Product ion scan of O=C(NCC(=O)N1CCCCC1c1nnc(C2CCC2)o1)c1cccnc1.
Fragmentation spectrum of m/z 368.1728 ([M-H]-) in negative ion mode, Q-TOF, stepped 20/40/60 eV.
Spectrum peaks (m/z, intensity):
+++ (above 30% of base peak): m/z 98.062 [C5H8NO-] 269.105 286.131 [C14H16N5O2-] 368.173 [C19H22N5O3-]
++ (5-30%): m/z 121.041 [C6H5N2O-] 122.024 [C6H4NO2-] 161.036 [C8H5N2O2-]
CCS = 189.3
